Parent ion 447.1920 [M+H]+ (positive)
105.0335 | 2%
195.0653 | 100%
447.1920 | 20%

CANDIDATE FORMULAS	C26H26N2O5 (+1.2 ppm), C16H27FN8O4S (-2.9 ppm), C26H26F4O2 (-4.9 ppm), C17H31ClF3N4O2P (+4.9 ppm), C16H25ClF2N10O (-5.0 ppm); 96 CHNOPSFCl formulas within 5 ppm
FORMULA	C26H26N2O5
FRAGMENTS	195.0653 C10H11O4+
RDBE	15
SMILES	c1cc2c(cc1NC(=O)c1ccc(OC)c(OC)c1OC)CN(C(=O)c1ccccc1)CC2
INSTRUMENT	Orbitrap ID-X
COLLISION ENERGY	20% (normalized)
